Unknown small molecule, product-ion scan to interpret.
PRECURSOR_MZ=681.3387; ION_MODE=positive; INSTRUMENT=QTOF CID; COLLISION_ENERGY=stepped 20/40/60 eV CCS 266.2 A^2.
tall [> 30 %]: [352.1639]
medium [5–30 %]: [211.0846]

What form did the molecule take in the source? [2M+Na]+
Monoisotopic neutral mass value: 329.1739
Report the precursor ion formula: C36H46N6NaO6+
Fragment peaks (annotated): 352.1639 C18H23N3NaO3+; 211.0846 C11H12N2NaO+
m/z 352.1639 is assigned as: C18H23N3NaO3+
Elemental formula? C18H23N3O3
double_bond_equivalents: 9
Substructures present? alcohol, urea, benzene ring
Translate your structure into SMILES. c1cc(-c2cc(CNC(=O)NC3CCC(O)CC3)on2)ccc1C
Putative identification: 1-(4-hydroxycyclohexyl)-3-{[3-(4-methylphenyl)-1,2-oxazol-5-yl]methyl}urea
